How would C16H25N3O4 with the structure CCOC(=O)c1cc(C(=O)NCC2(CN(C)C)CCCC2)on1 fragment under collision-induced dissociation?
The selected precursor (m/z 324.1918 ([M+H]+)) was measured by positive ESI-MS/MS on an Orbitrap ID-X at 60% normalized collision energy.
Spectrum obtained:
strong (>30%): 95.085 [C7H11+] 67.054 [C5H7+]
medium (5-30%): 168.029 [C7H6NO4+] 93.070 [C7H9+] 68.013 [C3H2NO+] 58.065 [C3H8N+] 55.054 [C4H7+] 46.065 [C2H8N+]
